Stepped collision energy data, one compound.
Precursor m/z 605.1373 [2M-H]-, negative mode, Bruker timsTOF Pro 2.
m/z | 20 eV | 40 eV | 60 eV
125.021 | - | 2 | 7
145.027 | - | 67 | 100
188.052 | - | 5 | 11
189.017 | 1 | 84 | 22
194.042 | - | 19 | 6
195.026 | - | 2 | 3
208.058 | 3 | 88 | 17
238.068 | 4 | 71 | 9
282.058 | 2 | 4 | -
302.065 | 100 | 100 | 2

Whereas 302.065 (C13H11F3NO4-) is the most intense fragment under gentle conditions, 145.027 (C7H4F3-) prevails under harsh ones.
Fragments: 302.065 C13H11F3NO4-, 238.068 C12H10F2NO2-, 208.058 C11H8F2NO-, 194.042 C10H6F2NO-, 188.052 C11H7FNO-, 145.027 C7H4F3-
Formula: C13H12F3NO4
Smiles: O=C(O)C1COCCN1C(=O)c1ccc(C(F)F)cc1F
